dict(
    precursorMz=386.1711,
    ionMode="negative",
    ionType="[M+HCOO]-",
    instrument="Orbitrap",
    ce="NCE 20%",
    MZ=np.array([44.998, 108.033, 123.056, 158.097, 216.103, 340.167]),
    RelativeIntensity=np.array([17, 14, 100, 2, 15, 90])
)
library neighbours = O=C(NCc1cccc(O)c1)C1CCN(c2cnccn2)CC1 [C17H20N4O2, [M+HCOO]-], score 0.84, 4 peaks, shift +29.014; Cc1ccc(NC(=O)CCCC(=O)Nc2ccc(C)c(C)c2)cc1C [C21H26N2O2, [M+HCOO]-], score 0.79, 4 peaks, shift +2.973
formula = C19H23N3O3
fragments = 340.167 C19H22N3O3-; 216.103 C13H14NO2-; 123.056 C6H7N2O-
smiles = COc1ccc(NC(=O)NC(CC2CCOC2)c2ccccc2)cn1
